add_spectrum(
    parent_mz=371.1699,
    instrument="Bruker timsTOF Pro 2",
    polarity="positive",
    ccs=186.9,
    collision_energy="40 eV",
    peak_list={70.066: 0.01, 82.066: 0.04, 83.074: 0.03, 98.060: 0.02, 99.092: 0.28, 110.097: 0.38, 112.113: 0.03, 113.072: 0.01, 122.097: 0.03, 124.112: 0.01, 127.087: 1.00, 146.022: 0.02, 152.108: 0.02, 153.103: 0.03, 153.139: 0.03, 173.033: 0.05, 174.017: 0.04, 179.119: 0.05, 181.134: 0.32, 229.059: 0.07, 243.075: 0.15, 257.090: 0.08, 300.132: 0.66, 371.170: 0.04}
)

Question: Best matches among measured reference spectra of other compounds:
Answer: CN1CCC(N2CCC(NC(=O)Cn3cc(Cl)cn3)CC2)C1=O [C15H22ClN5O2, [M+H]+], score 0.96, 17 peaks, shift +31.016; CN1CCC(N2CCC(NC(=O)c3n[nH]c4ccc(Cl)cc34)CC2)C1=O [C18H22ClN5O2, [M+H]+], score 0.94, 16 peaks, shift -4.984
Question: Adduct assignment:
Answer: [M+H]+
Question: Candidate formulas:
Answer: C12H24F6N4S (+0.1 ppm), C17H21F3N4O2 (+2.6 ppm), C22H24ClFN2 (+3.8 ppm), C15H26N6OS2 (+4.5 ppm), C16H29ClF2N2OS (-8.4 ppm); 77 CHNOPSFCl formulas within 10 ppm
Question: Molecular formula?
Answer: C17H21F3N4O2
Question: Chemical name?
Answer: N-[1-(1-methyl-2-oxopyrrolidin-3-yl)piperidin-4-yl]-6-(trifluoromethyl)pyridine-2-carboxamide
Question: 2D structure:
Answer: CN1CCC(N2CCC(NC(=O)c3cccc(C(F)(F)F)n3)CC2)C1=O
